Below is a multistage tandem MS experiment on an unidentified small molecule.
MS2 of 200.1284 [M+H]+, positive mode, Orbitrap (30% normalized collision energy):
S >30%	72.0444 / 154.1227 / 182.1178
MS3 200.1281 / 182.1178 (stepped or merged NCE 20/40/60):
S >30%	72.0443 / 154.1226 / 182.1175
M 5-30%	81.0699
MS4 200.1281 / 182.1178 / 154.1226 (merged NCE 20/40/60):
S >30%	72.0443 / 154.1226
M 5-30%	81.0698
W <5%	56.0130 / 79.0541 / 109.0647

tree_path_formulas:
C10H18NO3+, minus H2O gives C10H16NO2+, minus CO gives C9H16NO+
formula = C10H17NO3
smiles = OC(=O)C1CCC(C(=O)N(C)C)CC1
